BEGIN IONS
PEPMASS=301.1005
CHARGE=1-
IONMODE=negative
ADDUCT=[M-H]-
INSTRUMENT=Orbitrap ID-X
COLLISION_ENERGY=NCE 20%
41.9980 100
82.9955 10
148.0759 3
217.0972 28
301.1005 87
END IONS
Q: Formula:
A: C16H18N2O2S
Q: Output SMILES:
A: Cc1ccc(C(=O)NCCNC(=O)c2cccs2)cc1C
Q: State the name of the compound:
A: N-(2-{[(3,4-dimethylphenyl)carbonyl]amino}ethyl)thiophene-2-carboxamide
